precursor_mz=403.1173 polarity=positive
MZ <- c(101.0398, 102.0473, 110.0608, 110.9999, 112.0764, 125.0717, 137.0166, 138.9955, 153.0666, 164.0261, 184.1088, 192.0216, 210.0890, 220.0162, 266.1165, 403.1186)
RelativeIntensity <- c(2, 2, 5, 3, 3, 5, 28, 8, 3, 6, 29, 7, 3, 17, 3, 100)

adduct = [M+H]+
formula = C19H19ClN4O4
precursor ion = C19H20ClN4O4+
fragments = 220.0162 C11H7ClNO2+; 192.0216 C10H7ClNO+; 184.1088 C8H14N3O2+; 164.0261 C9H7ClN+; 125.0717 C6H9N2O+; 112.0764 C6H10NO+; 110.0608 C6H8NO+
smiles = CN1C(=O)NC2(CCN(C(=O)Cc3coc(-c4ccc(Cl)cc4)n3)CC2)C1=O
instrument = Bruker timsTOF Pro 2
collision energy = 20/40/60 eV combined
ccs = 199.5
